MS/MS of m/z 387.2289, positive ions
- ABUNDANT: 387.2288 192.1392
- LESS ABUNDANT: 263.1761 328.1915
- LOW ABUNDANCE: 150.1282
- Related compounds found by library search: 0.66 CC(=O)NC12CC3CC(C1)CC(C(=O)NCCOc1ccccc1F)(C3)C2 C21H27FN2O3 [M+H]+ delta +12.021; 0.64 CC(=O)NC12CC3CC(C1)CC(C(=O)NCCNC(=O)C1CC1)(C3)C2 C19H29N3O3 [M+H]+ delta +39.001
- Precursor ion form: [M+H]+
- Top-ranked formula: C22H30N2O4
- Top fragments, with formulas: 328.1915 C20H26NO3+; 263.1761 C15H23N2O2+; 192.1392 C12H18NO+; 150.1282 C10H16N+
- Compute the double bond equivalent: 9
- Annotated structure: COc1ccc(OCCNC(=O)C23CC4CC(CC(NC(C)=O)(C4)C2)C3)cc1
- Instrument: Bruker timsTOF Pro 2
- Which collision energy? 20 eV
- CCS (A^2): 202.5
